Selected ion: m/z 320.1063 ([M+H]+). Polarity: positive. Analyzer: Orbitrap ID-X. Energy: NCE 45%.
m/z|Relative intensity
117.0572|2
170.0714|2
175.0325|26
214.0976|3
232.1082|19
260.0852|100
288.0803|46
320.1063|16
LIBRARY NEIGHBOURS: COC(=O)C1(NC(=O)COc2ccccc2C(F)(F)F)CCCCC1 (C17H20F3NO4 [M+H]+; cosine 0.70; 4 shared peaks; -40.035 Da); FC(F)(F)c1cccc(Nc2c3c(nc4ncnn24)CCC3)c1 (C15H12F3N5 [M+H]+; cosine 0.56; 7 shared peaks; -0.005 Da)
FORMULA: C15H17N3O3S
FRAGMENTS: 288.0803 C14H14N3O2S+, 260.0852 C13H14N3OS+, 175.0325 C9H7N2S+
GROUPS: ester; methoxy; thioether; benzene ring; morpholine; pyrimidine
SMILES: COC(=O)CSc1nc(N2CCOCC2)c2ccccc2n1
